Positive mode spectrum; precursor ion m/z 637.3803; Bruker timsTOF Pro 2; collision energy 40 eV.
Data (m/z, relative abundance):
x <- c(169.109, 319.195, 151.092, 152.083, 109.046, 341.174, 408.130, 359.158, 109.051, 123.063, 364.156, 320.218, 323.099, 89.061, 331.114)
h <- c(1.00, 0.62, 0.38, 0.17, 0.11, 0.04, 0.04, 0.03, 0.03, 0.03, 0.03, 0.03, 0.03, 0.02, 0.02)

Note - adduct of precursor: [2M+H]+. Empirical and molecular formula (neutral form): C17H23FN4O. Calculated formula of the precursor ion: C34H47F2N8O2+. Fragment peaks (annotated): 169.109 C7H13N4O+; 151.092 C10H12F+; 109.051 C4H5N4+. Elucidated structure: Cc1c(C(=O)NC(c2ccccc2F)C(C)C)nnn1C(C)C.
